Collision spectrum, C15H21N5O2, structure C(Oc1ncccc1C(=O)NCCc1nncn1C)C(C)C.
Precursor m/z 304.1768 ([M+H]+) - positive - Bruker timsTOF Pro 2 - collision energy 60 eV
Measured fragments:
high (30-100%) at m/z 94.029 [C5H4NO+] / 110.072 [C5H8N3+] / 122.024 [C6H4NO2+].
mid (5-30%) at m/z 66.034 [C4H4N+] / 69.045 / 82.040 [C3H4N3+] / 98.072 [C4H8N3+] / 109.040 [C5H5N2O+].
low (0-5%) at m/z 67.018 / 68.050 [C4H6N+] / 127.098 [C5H11N4+].
